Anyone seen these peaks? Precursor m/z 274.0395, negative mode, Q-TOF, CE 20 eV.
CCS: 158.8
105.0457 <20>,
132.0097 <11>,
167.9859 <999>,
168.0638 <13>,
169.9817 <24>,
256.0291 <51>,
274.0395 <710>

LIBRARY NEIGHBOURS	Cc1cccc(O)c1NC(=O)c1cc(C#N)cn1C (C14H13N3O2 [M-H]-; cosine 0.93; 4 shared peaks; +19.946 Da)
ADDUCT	[M-H]-
CANDIDATE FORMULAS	C13H10ClN3O2 (+2.3 ppm), C9H3F2N9 (-4.3 ppm), C9H8F3N5S (+5.5 ppm), C8H10FN5O3S (-7.5 ppm), C6H15ClFN5S2 (+9.6 ppm); 37 CHNOPSFCl formulas within 10 ppm
FORMULA	C13H10ClN3O2
FRAGMENTS	256.0291 C13H7ClN3O-; 167.9859 C7H3ClNO2-
SMILES	Cn1cc(C#N)cc1C(=O)Nc1ccc(Cl)cc1O
NAME	N-(4-chloro-2-hydroxyphenyl)-4-cyano-1-methyl-1H-pyrrole-2-carboxamide
